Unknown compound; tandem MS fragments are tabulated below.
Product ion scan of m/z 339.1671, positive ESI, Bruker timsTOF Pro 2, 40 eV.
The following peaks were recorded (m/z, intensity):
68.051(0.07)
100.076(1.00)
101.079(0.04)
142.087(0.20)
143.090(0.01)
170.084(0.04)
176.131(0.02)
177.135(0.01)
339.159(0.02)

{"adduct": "[M+H]+", "neutral_mass": "338.1590", "formula": "C15H22N4O5", "groups": "amide, methoxy, pyrrolidine", "smiles": "COC1CC(C(=O)N2CC(OCc3nc(C)no3)C2)N(C(C)=O)C1"}
